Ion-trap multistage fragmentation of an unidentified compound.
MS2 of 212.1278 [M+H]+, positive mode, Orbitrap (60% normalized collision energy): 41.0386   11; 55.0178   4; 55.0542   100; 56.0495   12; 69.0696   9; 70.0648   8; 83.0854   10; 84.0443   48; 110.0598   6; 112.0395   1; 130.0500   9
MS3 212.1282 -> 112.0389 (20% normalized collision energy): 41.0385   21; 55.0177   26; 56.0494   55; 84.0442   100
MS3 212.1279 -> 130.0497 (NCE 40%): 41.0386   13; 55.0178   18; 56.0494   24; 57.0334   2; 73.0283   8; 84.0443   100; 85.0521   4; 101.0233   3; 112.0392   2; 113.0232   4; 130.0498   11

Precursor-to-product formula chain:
C11H18NO3+ -(C6H12O)-> C5H6NO2+
C11H18NO3+ -(C6H10)-> C5H8NO3+
FORMULA: C11H17NO3
SMILES: O=C(O)C1CC(=O)N(C2CCCCC2)C1
